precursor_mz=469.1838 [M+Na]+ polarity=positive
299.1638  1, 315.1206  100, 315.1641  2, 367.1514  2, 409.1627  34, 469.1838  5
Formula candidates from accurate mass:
C24H30O8 (+1.1 ppm), C17H27F5N4O4 (-1.5 ppm), C22H35FO4S2 (-3.4 ppm); 92 CHNOPSFCl formulas within 5 ppm
Empirical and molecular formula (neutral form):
C24H30O8
Which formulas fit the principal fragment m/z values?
409.1627 C22H26NaO6+; 315.1206 C16H20NaO5+
Which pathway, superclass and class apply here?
Terpenoids / Diterpenoids
Proposed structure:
CC(=O)OCC12C(=O)CC(C)C3(CC(c4ccoc4)OC3OC(C)=O)C1CCCC21CO1
What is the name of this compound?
Gnaphalidin
Which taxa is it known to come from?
Teucrium gnaphalodes
Which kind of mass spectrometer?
Orbitrap ID-X
Which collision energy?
NCE 30%
